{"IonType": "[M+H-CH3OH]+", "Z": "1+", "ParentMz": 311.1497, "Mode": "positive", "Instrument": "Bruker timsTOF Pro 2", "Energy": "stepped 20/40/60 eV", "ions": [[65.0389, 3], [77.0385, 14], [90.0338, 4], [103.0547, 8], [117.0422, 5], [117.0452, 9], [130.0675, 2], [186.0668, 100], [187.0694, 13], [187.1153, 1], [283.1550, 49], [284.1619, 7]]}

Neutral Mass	342.1692
Precursor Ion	C17H19N4O2+
Fragments	283.1550 C16H19N4O+, 186.0668 C10H8N3O+, 77.0385 C6H5+
Neutral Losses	CO (carbon monoxide) to 283.1550
Diagnostic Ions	77.0385 = phenyl
Formula	C18H22N4O3
Rdbe	10
Groups	ester; amide; methoxy; benzene ring
Smiles	COC(=O)C1(NC(=O)c2nn(-c3ccccc3)nc2C)CCCCC1
